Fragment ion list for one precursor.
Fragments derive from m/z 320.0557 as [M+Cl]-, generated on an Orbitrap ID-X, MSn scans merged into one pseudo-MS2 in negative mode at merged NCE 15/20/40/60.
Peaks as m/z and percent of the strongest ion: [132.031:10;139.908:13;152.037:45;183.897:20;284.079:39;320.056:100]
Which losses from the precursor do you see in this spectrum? ClH (hydrogen chloride) to 284.079. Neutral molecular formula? C10H12FN5O4. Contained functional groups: alcohol, imidazole, pyrimidine, aryl fluoride. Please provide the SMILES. Nc1nc(F)nc2c1ncn2C1OC(CO)C(O)C1O. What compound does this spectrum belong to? Fludarabine.
